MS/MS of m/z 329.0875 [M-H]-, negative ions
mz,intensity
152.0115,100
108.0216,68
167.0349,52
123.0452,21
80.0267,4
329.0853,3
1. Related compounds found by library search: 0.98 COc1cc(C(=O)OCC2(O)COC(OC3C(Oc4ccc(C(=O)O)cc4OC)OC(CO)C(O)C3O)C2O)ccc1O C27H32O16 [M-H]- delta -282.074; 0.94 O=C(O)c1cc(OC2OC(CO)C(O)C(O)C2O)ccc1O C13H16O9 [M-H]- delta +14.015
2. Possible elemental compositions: C14H18O9 (-0.9 ppm), C11H10N10O3 (+3.2 ppm), C11H24ClN2O3PS (+4.2 ppm), C11H18N6O2S2 (+4.6 ppm), C9H17F6N2O2P (+4.8 ppm); 39 CHNOPSFCl formulas within 5 ppm
3. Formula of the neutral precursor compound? C14H18O9
4. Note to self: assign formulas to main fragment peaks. 167.0349 C8H7O4-; 152.0115 C7H4O4-; 108.0216 C6H4O2-
5. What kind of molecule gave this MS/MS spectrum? Hydrolyzable tannins
6. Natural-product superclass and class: Shikimates and Phenylpropanoids / Phenolic acids (C6-C1)
7. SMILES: c1cc(C(=O)O)cc(OC)c1OC1OC(CO)C(O)C(O)C1O
8. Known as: VANILLIC ACID 4-BETA-D-GLUCOSIDE
9. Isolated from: Picea glauca, Picea abies and others
10. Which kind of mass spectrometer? Orbitrap ID-X, MSn scans merged into one pseudo-MS2
11. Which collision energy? stepped or merged NCE 15/20/40/60
